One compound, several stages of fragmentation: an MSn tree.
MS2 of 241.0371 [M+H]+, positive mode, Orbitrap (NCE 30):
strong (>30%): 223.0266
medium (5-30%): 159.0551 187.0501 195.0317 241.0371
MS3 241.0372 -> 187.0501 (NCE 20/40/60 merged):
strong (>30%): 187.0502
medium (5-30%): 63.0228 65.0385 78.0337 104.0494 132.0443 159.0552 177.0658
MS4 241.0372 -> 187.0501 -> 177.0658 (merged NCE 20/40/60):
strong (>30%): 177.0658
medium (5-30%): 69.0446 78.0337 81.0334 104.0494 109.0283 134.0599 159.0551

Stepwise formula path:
C10H10ClN2O3+ -(ClH3O)-> C10H7N2O2+
Q: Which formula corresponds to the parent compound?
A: C10H9ClN2O3
Q: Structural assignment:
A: O=C1NCCN1c1cc(C(=O)O)ccc1Cl
